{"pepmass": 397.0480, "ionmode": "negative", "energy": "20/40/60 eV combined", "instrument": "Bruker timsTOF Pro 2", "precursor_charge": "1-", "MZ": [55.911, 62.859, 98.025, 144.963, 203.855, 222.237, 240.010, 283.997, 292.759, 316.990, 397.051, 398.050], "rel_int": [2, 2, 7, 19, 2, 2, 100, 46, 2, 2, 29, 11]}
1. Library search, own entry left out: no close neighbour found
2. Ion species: [M-H]-
3. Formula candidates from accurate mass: C16H16Cl2N4O4 (+1.0 ppm), C10H20ClFN2O9S (-2.3 ppm), C17H16ClF5OS (+5.6 ppm), C14H17F2O9P (-6.4 ppm); 245 CHNOPSFCl formulas within 10 ppm
4. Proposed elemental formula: C16H16Cl2N4O4
5. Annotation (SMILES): CCc1nc(C(=O)N2CCOCC2C(=O)O)nn1-c1c(Cl)cccc1Cl
